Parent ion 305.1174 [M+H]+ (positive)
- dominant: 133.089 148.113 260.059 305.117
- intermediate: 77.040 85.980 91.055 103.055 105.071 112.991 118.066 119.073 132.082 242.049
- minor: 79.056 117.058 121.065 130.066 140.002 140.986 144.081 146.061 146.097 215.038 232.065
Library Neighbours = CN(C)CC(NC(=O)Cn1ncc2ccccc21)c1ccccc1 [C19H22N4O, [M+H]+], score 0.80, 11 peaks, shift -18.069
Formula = C15H17ClN4O
Fragments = 260.059 C13H11ClN3O+, 242.049 C13H9ClN3+, 148.113 C10H14N+, 133.089 C9H11N+, 103.055 C8H7+
Neutral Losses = C2H7N (dimethylamine or ethylamine) to 260.059
Smiles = CN(C)CC(NC(=O)c1ncncc1Cl)c1ccccc1
Instrument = Bruker timsTOF Pro 2
Collision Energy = 20/40/60 eV combined
Ccs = 172.5
